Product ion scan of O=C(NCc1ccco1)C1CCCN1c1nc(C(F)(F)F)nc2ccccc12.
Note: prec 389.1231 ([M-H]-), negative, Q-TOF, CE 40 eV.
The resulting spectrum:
68.996, 3%; 96.045, 4%; 127.030, 14%; 193.059, 5%; 197.033, 38%; 211.049, 23%; 212.045, 23%; 238.060, 65%; 246.086, 100%; 264.039, 35%; 266.092, 85%; 292.070, 15%
Ion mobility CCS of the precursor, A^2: 179.7
